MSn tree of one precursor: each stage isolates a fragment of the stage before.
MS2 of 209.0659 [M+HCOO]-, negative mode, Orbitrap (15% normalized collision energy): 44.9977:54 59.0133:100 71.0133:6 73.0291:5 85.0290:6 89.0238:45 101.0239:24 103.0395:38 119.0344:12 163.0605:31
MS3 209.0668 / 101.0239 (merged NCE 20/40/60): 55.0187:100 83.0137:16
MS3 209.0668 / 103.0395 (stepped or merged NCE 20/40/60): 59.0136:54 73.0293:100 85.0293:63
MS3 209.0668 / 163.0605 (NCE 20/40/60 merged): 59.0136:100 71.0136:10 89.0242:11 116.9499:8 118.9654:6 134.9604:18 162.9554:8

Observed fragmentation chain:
C7H13O7-, minus C3H8O4 gives C4H5O3-
C7H13O7-, minus C3H6O4 gives C4H7O3-
C7H13O7-, minus CH2O2 gives C6H11O5-
Write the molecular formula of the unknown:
C6H12O5
Annotated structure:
CC1OC(O)C(O)C(O)C1O
Name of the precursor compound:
alpha-L-Rhamnose
Natural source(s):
Dipsacus azureus
